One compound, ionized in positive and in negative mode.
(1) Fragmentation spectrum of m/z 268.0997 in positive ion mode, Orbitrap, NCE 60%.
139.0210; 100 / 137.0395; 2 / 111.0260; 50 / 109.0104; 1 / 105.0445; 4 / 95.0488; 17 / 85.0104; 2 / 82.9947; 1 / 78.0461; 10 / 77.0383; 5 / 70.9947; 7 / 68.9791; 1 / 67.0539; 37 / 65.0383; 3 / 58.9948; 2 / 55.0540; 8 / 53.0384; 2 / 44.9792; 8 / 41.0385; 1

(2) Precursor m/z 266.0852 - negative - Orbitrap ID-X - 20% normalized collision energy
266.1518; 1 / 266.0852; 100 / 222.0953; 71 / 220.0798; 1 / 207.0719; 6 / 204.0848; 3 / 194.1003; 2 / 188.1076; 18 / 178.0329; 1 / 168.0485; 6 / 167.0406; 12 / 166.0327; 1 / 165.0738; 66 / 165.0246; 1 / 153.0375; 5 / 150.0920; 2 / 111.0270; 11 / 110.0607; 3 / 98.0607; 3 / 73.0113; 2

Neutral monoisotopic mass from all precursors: 267.0924 from 268.0997 as [M+H]+, 267.0925 from 266.0852 as [M-H]-.
formula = C13H17NO3S
fragments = from the [M-H]- precursor, 222.0953 C12H16NOS-; 207.0719 C11H13NOS-; 168.0485 C8H10NOS-; 167.0406 C8H9NOS-; 111.0270 C6H7S-
smiles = Cc1cc(C(=O)N(CC(=O)O)CC2CC2)c(C)s1
